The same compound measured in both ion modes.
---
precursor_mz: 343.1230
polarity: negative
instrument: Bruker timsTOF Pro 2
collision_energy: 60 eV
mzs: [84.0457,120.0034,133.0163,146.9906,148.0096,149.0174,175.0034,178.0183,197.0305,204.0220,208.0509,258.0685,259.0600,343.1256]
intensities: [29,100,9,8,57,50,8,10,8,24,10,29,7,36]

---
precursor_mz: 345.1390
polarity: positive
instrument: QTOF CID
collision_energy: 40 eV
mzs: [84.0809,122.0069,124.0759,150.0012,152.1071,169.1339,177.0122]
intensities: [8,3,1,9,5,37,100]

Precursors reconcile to 344.1303 from 343.1230 as [M-H]-, 344.1317 from 345.1390 as [M+H]+.
Q: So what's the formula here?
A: C17H20N4O2S
Q: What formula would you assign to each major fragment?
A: from the [M+H]+ precursor, 177.0122 C8H5N2OS+, 169.1339 C9H17N2O+, 152.1071 C9H14NO+, 84.0809 C5H10N+
Q: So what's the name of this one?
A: 1-{1-[3-(thiophen-3-yl)-1H-pyrazole-4-carbonyl]piperidin-4-yl}pyrrolidin-2-one
Q: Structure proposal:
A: O=C(c1c[nH]nc1-c1ccsc1)N1CCC(N2CCCC2=O)CC1
